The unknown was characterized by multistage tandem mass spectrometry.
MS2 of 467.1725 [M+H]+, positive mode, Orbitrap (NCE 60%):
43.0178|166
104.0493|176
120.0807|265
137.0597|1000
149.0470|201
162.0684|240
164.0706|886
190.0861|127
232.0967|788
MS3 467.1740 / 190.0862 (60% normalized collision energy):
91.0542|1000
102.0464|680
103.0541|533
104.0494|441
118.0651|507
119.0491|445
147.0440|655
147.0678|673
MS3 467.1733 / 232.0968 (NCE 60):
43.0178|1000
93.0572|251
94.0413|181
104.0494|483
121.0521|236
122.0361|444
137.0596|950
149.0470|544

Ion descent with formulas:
C24H24FN4O5+, minus C13H12FN3O3 gives C11H12NO2+
C24H24FN4O5+, minus C11H10FN3O2 gives C13H14NO3+
So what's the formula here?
C24H23FN4O5
Inferred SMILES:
COc1cccc(-c2nc(COC(=O)c3nnn(-c4ccc(C)c(F)c4)c3C)c(C)o2)c1OC
